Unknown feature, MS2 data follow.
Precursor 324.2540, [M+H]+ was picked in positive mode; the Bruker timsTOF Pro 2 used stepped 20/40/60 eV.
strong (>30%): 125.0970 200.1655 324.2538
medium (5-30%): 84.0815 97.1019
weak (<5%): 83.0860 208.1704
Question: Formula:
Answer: C19H33NO3
Question: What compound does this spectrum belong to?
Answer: 4-[(oxan-2-yl)methoxy]-1-(2,2,3,3-tetramethylcyclopropanecarbonyl)piperidine
Question: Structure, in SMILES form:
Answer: CC1(C)C(C(=O)N2CCC(OCC3CCCCO3)CC2)C1(C)C
